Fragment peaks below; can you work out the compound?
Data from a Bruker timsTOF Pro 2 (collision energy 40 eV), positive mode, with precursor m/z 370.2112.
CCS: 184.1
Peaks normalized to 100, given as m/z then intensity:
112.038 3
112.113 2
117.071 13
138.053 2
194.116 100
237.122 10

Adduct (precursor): [M+H]+. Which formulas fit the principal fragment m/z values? 237.122 C10H16F3N2O+, 194.116 C9H15F3N+, 112.038 C3H5F3N+. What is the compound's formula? C19H26F3N3O. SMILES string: O=C(NCCC1CCN(CC(F)(F)F)CC1)NC1Cc2ccccc2C1.
